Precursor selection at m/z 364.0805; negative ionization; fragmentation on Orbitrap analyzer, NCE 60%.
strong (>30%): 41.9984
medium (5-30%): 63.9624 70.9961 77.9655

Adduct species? [M-H]-. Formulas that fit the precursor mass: C11H22F2NO6PS (+1.2 ppm), C16H19N3O3S2 (+2.7 ppm), C12H19N3O8S (-4.1 ppm); 59 CHNOPSFCl formulas within 5 ppm. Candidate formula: C16H19N3O3S2. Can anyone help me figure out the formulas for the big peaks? 77.9655 NO2S-, 63.9624 O2S-, 41.9984 CNO-. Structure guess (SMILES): CCCc1nc(C)c(C(=O)NS(=O)(=O)N2CCc3ccccc32)s1.
